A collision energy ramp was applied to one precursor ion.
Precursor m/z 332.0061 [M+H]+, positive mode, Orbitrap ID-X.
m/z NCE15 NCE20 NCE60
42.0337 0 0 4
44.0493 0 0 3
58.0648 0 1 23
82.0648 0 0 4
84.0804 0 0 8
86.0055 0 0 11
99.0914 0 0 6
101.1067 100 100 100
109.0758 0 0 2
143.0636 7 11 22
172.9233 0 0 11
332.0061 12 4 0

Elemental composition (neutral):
C11H14BrN3O2S
Annotated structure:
CN1CCN(C(=S)NC(=O)c2ccc(Br)o2)CC1
